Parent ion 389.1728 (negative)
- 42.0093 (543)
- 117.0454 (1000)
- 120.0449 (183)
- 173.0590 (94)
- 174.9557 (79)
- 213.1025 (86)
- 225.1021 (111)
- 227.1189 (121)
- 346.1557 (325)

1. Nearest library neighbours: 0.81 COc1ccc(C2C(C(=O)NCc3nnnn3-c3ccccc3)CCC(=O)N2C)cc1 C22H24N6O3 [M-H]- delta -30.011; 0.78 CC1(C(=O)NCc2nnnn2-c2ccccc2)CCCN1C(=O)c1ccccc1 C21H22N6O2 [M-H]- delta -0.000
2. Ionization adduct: [M-H]-
3. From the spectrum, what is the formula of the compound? C21H22N6O2
4. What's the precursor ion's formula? C21H21N6O2-
5. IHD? 14
6. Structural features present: amide; benzene ring; piperidine
7. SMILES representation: C1CCC(C(=O)NCc2nnnn2-c2ccccc2)N(C(=O)c2ccccc2)C1
8. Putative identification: 1-benzoyl-N-[(1-phenyl-1H-1,2,3,4-tetrazol-5-yl)methyl]piperidine-2-carboxamide
9. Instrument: Orbitrap ID-X
10. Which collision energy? NCE 30
